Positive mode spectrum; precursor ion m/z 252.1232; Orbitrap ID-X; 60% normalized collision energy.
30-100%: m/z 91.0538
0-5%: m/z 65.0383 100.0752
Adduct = [M+H]+
Candidate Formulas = C13H17NO4 (+0.7 ppm), C10H18FNO5 (-3.9 ppm), C14H13N5 (-4.7 ppm), C7H18N5O3P (+4.8 ppm); 6 CHNOPSFCl formulas within 5 ppm
Formula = C13H17NO4
Precursor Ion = C13H18NO4+
Fragments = 91.0538 C7H7+; 65.0383 C5H5+
Diagnostic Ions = 91.0538 = benzyl/tropylium
Groups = alcohol, carbamate, benzene ring, pyrrolidine
Smiles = O=C(OCc1ccccc1)N1CC(O)CC1CO
